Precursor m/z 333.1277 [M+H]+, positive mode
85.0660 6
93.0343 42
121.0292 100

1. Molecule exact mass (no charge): 332.1195
2. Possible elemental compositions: C12H23F3N2OS2 (+0.1 ppm), C17H20N2O3S (+2.9 ppm), C17H20F4S (-5.3 ppm), C10H14F6N6 (+6.1 ppm); 72 CHNOPSFCl formulas within 10 ppm
3. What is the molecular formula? C17H20N2O3S
4. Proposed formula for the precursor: C17H21N2O3S+
5. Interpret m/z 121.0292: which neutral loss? C10H16N2OS
6. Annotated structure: Cc1csc(CNC(=O)c2ccc(OCC3CCCO3)cc2)n1
7. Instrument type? Bruker timsTOF Pro 2
8. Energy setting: 60 eV
9. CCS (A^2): 187.8
